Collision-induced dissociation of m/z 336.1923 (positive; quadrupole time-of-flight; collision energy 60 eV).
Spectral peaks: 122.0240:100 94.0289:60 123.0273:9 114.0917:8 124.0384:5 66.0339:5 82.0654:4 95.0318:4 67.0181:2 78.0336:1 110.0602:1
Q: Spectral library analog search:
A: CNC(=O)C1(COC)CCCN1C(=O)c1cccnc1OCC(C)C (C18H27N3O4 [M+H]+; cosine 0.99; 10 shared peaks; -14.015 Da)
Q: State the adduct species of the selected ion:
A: [M+H]+
Q: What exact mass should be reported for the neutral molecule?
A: 335.1845
Q: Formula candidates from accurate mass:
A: C17H31ClFNS (+0.1 ppm), C17H25N3O4 (+1.5 ppm), C15H27F2N3OS (+2.2 ppm), C12H25F4N3O3 (+5.4 ppm), C15H24F3N3O2 (+8.8 ppm); 27 CHNOPSFCl formulas within 10 ppm
Q: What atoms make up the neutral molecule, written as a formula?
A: C17H25N3O4
Q: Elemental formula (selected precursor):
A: C17H26N3O4+
Q: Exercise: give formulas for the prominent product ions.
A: 124.0384 C6H6NO2+; 122.0240 C6H4NO2+; 114.0917 C6H12NO+; 94.0289 C5H4NO+; 66.0339 C4H4N+
Q: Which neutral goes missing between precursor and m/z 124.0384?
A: C11H20N2O2
Q: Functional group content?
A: amide, methoxy, pyridine, pyrrolidine
Q: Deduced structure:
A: c1(C(=O)N2CCCC2(COC)C(=O)NC)cccnc1OC(C)C
